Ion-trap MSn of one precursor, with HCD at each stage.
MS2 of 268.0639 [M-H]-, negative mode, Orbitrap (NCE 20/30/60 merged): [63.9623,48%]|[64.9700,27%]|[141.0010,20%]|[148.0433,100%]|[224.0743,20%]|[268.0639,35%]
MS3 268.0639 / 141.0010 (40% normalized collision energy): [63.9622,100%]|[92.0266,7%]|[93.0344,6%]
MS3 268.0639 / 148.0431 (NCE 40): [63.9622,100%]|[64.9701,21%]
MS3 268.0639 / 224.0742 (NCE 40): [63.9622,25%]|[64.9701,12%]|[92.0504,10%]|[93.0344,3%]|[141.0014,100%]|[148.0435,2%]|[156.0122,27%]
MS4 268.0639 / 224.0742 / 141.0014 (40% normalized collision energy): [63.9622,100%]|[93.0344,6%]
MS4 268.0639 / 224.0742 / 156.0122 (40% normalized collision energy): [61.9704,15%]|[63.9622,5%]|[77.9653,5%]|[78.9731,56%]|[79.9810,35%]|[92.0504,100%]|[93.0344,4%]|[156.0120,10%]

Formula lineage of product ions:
C12H14NO4S-, minus C6H9NO2 gives C6H5O2S-
C12H14NO4S-, minus C7H4O2 gives C5H10NO2S-
C12H14NO4S-, minus CO2 gives C11H14NO2S-, minus C5H9N gives C6H5O2S-
C12H14NO4S-, minus CO2 gives C11H14NO2S-, minus C5H8 gives C6H6NO2S-
formula: C12H15NO4S
smiles: O=C(O)c1cccc(S(=O)(=O)N2CCCCC2)c1
